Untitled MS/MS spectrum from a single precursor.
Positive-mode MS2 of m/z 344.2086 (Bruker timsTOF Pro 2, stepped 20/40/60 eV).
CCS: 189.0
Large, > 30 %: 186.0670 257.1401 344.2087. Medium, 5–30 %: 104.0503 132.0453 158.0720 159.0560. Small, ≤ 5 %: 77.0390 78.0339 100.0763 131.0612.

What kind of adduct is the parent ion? [M+H]+
Computed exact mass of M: 343.2008
Give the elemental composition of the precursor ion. C18H26N5O2+
Peak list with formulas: 257.1401 C14H17N4O+; 186.0670 C10H8N3O+; 104.0503 C7H6N+
Which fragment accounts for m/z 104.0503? C7H6N+
Formula: C18H25N5O2
Functional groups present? amide, tertiary amine, benzene ring, morpholine
What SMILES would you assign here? Cc1cc(-n2cncn2)ccc1C(=O)NC(C)CCN1CCOCC1
